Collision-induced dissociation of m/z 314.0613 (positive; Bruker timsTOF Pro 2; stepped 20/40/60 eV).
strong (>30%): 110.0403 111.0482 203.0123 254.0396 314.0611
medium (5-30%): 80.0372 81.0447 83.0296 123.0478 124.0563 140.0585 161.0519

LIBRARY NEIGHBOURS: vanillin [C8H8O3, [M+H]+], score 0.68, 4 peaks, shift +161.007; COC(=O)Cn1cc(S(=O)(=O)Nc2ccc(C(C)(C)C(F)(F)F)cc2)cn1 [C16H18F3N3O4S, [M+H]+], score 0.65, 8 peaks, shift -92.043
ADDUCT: [M+H]+
NEUTRAL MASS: 313.0533
CANDIDATE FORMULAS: C12H12FN3O4S (+2.5 ppm), C7H12F5N3O3S (+6.6 ppm), C14H13ClFNO4 (+7.4 ppm), C18H7F4N (+8.2 ppm); 68 CHNOPSFCl formulas within 10 ppm
FORMULA: C12H12FN3O4S
FRAGMENTS: 254.0396 C10H9FN3O2S+; 203.0123 C6H7N2O4S+; 140.0585 C6H8N2O2+; 110.0403 C6H5FN+; 80.0372 C4H4N2+
SMILES: C(=O)(Cn1cc(S(=O)(=O)Nc2ccc(F)cc2)cn1)OC
NAME: methyl 2-{4-[(4-fluorophenyl)sulfamoyl]-1H-pyrazol-1-yl}acetate
